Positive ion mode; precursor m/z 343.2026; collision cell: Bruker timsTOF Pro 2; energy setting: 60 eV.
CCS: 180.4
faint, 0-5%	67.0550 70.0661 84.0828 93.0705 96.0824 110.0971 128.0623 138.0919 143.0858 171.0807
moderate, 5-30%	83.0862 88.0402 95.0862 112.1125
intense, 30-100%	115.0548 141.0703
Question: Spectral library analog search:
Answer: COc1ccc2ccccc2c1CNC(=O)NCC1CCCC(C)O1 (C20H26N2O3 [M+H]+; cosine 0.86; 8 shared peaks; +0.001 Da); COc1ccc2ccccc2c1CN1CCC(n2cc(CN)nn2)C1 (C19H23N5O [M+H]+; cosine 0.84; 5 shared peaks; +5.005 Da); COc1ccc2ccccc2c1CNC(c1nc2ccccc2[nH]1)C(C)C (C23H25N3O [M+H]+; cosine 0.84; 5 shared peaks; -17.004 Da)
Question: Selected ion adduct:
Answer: [M+H]+
Question: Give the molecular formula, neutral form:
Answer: C20H26N2O3
Question: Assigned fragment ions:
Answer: 141.0703 C11H9+; 115.0548 C9H7+; 112.1125 C7H14N+
Question: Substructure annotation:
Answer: alcohol; methoxy; urea; benzene ring
Question: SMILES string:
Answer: COc1ccc2ccccc2c1CNC(=O)N1CCCC(C)(O)CC1
Question: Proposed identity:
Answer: 4-hydroxy-N-[(2-methoxynaphthalen-1-yl)methyl]-4-methylazepane-1-carboxamide
